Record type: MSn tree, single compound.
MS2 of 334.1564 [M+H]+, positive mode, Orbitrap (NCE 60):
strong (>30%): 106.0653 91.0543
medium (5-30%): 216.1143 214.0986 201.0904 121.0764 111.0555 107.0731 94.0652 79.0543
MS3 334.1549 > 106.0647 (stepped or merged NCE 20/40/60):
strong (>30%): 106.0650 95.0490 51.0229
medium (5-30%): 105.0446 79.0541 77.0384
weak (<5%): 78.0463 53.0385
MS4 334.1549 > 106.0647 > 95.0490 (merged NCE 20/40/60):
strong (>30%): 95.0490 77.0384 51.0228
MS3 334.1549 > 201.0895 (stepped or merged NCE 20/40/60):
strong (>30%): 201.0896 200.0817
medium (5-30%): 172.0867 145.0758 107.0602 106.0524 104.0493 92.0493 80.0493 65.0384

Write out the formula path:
C20H20N3O2+ -(C13H12N2O2)-> C7H8N+
C20H20N3O2+ -(C9H9O)-> C11H11N3O+
{"formula": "C20H19N3O2", "smiles": "Cc1ccc(Oc2ccc(N(C)C(=O)Cc3ccccc3)cc2)nn1"}
